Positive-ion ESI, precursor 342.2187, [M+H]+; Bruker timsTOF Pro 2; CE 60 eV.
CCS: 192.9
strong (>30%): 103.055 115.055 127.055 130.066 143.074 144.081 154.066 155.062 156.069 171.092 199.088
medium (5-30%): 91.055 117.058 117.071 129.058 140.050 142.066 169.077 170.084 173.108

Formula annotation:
C20H27N3O2
Ion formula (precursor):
C20H28N3O2+
Fragment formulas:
171.092 C11H11N2+, 156.069 C10H8N2+, 155.062 C10H7N2+, 144.081 C10H10N+, 130.066 C9H8N+
Structure, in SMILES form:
Cc1ccc(C(=O)NCCC2CCCCC2O)cc1-c1cnn(C)c1
So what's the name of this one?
rac-N-{2-[(1R,2R)-2-hydroxycyclohexyl]ethyl}-4-methyl-3-(1-methyl-1H-pyrazol-4-yl)benzamide
